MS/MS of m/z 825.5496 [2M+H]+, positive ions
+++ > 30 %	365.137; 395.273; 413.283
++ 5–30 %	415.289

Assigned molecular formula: C25H36N2O3
Instrument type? Bruker timsTOF Pro 2
Collision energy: 40 eV
CCS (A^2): 270.8
